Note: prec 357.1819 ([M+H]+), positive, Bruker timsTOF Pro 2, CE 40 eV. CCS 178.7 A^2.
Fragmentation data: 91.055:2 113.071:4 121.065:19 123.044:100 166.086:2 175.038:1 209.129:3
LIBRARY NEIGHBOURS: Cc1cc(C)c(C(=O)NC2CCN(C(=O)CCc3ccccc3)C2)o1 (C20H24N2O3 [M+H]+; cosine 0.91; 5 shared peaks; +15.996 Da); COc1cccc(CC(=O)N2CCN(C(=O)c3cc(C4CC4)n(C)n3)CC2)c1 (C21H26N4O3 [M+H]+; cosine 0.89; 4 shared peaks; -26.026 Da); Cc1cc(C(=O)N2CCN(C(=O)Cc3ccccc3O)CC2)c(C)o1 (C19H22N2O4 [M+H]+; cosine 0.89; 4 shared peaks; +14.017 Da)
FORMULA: C20H24N2O4
FRAGMENTS: 123.044 C7H7O2+; 121.065 C8H9O+; 113.071 C5H9N2O+
RDBE: 10
SMILES: COc1cccc(CC(=O)N2CCN(C(=O)c3oc(C)cc3C)CC2)c1
